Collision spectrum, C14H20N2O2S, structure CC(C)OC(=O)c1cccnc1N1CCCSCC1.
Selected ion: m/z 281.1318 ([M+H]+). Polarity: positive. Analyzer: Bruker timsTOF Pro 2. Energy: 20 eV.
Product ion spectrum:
[149.0718   38; 221.0748   201; 239.0851   999; 241.0829   56; 281.1321   330]
Collision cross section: 163.4
